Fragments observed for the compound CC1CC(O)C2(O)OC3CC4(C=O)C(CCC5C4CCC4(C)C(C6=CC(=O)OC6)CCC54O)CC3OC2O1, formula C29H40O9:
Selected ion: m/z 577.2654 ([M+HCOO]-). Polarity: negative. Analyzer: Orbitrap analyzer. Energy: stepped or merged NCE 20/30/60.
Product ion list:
{"ms2": {"127.0395": [100, "C6H7O3-"], "403.2102": 24, "97.0291": [7, "C5H5O2-"], "71.0498": [6, "C4H7O-"], "44.9978": [4, "CHO2-"], "99.0447": [3, "C5H7O2-"], "109.0291": [2, "C6H5O2-"]}}
